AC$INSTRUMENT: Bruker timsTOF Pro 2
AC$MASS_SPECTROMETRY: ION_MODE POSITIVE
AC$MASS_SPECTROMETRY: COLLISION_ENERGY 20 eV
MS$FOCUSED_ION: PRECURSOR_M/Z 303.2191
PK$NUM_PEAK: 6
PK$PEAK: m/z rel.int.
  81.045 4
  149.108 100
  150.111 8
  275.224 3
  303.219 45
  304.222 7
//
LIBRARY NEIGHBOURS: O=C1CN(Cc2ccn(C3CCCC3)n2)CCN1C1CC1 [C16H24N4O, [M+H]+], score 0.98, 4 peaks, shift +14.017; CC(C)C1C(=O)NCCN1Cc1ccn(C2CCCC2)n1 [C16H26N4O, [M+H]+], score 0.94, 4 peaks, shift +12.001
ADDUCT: [M+H]+
FORMULA: C17H26N4O
NEUTRAL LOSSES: CO (carbon monoxide) to 275.224
GROUPS: lactam; tertiary amine; piperazine; pyrazole
SMILES: O=C1CN(Cc2ccn(C3CCCC3)n2)C2CCCCC2N1
